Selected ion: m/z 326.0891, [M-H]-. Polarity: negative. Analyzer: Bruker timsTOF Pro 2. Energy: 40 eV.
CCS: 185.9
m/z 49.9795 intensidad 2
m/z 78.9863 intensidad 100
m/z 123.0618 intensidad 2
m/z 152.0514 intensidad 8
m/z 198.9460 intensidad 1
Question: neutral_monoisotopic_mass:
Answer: 327.0963
Question: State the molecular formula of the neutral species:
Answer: C15H21NO3S2
Question: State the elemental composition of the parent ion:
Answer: C15H20NO3S2-
Question: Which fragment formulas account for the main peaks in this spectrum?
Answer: 78.9863 CH3O2S-
Question: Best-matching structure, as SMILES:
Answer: CSCc1cccc(NC(=O)CS(=O)(=O)C2CCCC2)c1
